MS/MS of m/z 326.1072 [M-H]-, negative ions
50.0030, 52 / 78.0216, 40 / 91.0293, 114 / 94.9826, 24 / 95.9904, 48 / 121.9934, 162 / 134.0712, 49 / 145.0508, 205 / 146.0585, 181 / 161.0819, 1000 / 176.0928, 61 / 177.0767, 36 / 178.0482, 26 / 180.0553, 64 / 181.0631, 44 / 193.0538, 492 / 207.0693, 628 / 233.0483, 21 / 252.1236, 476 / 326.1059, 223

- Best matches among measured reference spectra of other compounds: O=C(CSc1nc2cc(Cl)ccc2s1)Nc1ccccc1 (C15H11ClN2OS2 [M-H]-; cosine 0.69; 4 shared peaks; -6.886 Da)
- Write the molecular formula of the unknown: C16H17N5OS
- Proposed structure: CC(C)c1nnc2ccc(SCC(=O)Nc3ccccc3)nn12
- Which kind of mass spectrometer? Orbitrap ID-X
- Energy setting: NCE 15/20/60 merged
